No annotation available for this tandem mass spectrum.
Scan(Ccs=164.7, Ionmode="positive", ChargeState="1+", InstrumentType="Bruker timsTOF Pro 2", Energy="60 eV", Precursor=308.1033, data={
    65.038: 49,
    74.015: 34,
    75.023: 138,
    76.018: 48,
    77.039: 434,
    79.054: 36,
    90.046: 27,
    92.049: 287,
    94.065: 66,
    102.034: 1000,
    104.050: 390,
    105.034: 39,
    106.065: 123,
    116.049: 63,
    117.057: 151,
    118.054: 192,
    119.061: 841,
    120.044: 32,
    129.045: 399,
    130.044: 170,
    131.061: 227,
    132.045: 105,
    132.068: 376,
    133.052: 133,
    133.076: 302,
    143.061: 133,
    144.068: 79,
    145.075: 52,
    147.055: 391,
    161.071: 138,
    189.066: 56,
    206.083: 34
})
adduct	[M+H]+
diagnostic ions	77.039 = phenyl
formula	C17H13N3O3
smiles	N#Cc1ccccc1OCC(=O)N1CC(=O)Nc2ccccc21
